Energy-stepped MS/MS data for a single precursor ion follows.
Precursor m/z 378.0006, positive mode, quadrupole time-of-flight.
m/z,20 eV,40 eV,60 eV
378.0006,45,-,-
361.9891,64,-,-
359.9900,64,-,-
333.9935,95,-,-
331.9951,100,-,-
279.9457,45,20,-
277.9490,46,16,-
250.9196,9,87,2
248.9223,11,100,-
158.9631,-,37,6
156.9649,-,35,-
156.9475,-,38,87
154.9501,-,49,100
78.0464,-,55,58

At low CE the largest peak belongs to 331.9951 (C12H15BrNO3S+); by high CE, 154.9501 (C6H4Br+) is largest.
Question: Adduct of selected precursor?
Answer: [M+H]+
Question: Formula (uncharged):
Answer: C13H16BrNO5S
Question: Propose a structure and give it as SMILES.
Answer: COc1ccc(Br)cc1S(=O)(=O)N1CCC(C(=O)O)CC1
